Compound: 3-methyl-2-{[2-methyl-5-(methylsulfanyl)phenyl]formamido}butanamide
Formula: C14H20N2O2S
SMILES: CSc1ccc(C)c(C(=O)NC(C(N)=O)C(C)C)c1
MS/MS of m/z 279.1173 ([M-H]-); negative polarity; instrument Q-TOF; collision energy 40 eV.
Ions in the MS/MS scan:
98.012/10; 122.020/100; 137.043/21; 141.067/7; 178.032/36; 187.045/2; 202.070/39; 206.064/19; 218.050/4; 220.081/24
